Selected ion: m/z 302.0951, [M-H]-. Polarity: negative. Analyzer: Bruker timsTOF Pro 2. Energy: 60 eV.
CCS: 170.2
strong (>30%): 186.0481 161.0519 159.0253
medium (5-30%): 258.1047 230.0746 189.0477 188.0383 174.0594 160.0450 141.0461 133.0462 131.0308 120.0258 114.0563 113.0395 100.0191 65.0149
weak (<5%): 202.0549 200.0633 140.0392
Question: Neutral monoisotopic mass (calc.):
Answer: 303.1019
Question: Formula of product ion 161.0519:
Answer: C9H6FN2-
Question: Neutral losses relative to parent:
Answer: CO2 (carbon dioxide) to 258.1047
Question: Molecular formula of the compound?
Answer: C15H14FN3O3
Question: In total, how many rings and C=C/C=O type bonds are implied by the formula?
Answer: 10
Question: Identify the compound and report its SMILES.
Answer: O=C(O)C1CCCN1C(=O)c1cc(-c2ccc(F)cc2)[nH]n1
